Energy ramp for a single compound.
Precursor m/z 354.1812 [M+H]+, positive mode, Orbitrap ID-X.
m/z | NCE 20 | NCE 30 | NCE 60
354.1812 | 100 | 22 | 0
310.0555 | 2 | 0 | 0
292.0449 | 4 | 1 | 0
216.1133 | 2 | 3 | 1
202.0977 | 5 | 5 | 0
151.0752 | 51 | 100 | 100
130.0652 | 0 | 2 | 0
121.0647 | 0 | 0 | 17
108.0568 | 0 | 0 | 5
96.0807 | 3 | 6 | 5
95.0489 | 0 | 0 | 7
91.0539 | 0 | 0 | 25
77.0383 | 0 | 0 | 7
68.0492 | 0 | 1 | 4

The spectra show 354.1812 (C20H24N3O3+) as the strongest signal at low energy, with 151.0752 (C9H11O2+) taking its place at high energy.
FRAGMENTS: 151.0752 C9H11O2+, 121.0647 C8H9O+, 91.0539 C7H7+
FORMULA: C20H23N3O3
NAME: 2-{4-[(3,5-dimethoxyphenyl)methyl]piperazin-1-yl}-1,3-benzoxazole
SMILES: COc1cc(CN2CCN(c3nc4ccccc4o3)CC2)cc(OC)c1
